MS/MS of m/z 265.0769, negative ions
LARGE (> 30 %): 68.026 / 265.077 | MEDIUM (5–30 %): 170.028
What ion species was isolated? [M-H]-
What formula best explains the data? C11H14N4O2S
Assigned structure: C(Cn1cncn1)NS(=O)(=O)c1ccc(C)cc1
Instrument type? Bruker timsTOF Pro 2
Which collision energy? 20 eV
Collision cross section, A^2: 159.9
